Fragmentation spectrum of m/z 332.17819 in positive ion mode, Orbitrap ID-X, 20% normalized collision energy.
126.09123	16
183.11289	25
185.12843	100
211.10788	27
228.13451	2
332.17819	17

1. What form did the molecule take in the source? [M+H]+
2. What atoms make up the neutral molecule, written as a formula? C15H23F2N3O3
3. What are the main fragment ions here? 211.10788 C10H15N2O3+, 185.12843 C9H17N2O2+, 183.11289 C9H15N2O2+, 126.09123 C7H12NO+
4. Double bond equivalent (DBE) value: 5
5. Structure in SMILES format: CNC(=O)C12CCOCC1CN(C(=O)NC1CCC(F)(F)C1)C2
